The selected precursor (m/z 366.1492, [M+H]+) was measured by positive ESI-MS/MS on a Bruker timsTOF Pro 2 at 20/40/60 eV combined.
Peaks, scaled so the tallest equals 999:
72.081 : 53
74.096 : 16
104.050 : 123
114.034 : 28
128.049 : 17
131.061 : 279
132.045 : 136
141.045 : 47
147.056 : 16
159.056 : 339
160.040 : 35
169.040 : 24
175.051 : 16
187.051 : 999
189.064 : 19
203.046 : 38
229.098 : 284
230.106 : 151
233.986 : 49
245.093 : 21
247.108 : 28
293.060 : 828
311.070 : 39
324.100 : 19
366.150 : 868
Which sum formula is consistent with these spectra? C17H23N3O4S. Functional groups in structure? amide; phenol; sulfonamide; benzene ring; pyridine. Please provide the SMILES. CCN(CC)S(=O)(=O)c1ccc2nc(O)cc(C(=O)NC(C)C)c2c1.
